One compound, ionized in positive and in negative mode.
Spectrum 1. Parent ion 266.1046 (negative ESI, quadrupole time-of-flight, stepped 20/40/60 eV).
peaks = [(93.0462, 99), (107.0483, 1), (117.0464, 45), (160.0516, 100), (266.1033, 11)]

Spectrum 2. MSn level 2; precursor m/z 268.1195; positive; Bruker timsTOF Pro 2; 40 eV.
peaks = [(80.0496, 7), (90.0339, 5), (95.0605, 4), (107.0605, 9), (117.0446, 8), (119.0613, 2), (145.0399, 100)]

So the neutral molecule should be 267.1119 from 266.1046 as [M-H]-, 267.1122 from 268.1195 as [M+H]+.
1. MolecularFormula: C14H13N5O
2. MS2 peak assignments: from the [M+H]+ precursor, 145.0399 C8H5N2O+, 117.0446 C7H5N2+, 107.0605 C6H7N2+, 90.0339 C6H4N+, 80.0496 C5H6N+
3. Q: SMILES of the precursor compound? O=C(c1cnn2ccccc12)N1CCc2nc[nH]c2C1
